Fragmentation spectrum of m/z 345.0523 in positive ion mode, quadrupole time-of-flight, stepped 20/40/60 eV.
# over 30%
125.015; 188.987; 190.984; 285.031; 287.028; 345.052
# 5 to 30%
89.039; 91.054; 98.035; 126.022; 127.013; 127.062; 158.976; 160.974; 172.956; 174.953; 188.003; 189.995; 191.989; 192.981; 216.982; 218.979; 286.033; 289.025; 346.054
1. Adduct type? [M+H]+
2. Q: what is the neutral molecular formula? C13H14Cl2N4O3
3. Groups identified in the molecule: ester, methoxy, tertiary amine, benzene ring, aryl chloride
4. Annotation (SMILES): COC(=O)C(c1ccc(Cl)c(Cl)c1)N(C)Cc1nc(=O)[nH][nH]1
